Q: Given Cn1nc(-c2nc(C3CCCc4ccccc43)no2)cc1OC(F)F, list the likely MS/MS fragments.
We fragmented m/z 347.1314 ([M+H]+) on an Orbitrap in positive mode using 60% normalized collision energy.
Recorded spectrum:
+++ (>30%) | 131.085 [C10H11+] 91.054 [C7H7+] 125.034 129.070 [C10H9+] 193.042
++ (5-30%) | 175.031 116.062 156.081 146.060
+ (<5%) | 171.092 [C11H11N2+] 128.062
